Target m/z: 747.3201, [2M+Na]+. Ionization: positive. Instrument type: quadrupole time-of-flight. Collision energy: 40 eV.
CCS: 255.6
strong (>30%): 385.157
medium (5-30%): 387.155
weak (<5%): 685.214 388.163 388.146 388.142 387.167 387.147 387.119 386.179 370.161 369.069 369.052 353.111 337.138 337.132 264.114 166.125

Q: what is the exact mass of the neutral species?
362.1664
Molecular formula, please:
C19H26N2O3S
In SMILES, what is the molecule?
CS(=O)(=O)c1ccc(N2CCC3(CC2)CC3C(=O)N2CCCC2)cc1
